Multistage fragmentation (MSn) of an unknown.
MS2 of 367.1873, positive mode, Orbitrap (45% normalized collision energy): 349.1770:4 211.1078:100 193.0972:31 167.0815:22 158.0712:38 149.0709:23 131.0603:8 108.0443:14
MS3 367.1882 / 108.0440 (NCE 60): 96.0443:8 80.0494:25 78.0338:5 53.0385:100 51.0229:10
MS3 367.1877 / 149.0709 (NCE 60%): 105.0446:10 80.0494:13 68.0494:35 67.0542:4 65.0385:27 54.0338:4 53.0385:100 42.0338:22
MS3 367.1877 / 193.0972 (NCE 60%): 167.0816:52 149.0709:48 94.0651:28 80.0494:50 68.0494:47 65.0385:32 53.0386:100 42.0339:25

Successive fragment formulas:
C19H23N6O2+, minus C13H17N5O gives C6H6NO+
C19H23N6O2+, minus C11H14N4O gives C8H9N2O+
C19H23N6O2+, minus C9H10N4 gives C10H13N2O2+
ADDUCT	[M+H]+
FORMULA	C19H22N6O2
SMILES	CC1Cc2c(C(=O)NCc3cccnc3-n3ccnc3)nn(C)c2C(C)O1
